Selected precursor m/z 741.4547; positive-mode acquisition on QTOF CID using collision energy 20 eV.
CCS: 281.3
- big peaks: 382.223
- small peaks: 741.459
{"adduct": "[2M+Na]+", "formula": "C19H29N5O2", "precursor_ion": "C38H58N10NaO4+"}
